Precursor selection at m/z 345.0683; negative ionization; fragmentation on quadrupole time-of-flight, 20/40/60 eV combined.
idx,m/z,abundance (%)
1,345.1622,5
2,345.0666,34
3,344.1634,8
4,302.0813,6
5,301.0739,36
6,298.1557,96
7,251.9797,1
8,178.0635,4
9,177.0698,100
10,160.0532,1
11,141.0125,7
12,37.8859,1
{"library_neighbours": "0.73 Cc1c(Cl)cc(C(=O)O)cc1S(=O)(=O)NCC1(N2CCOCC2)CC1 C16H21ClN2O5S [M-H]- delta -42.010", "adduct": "[M-H]-", "formula": "C14H19ClN2O4S", "smiles": "Cc1c(Cl)cc(C(=O)O)cc1S(=O)(=O)NCC1CCN(C)C1"}
